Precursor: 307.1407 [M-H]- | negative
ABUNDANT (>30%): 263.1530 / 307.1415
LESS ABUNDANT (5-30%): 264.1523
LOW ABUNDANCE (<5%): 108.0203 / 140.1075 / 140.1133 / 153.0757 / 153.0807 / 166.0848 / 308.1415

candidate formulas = C14H20N4O4 (-1.6 ppm), C7H17F5N8 (-5.4 ppm), C14H25FO4S (+7.2 ppm); 25 CHNOPSFCl formulas within 10 ppm
formula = C14H20N4O4
fragments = 263.1530 C13H19N4O2-
smiles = O=C(O)Cn1cc(NC(=O)CN2CCCCCCC2=O)cn1
instrument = Bruker timsTOF Pro 2
collision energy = 20 eV
ccs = 169.9
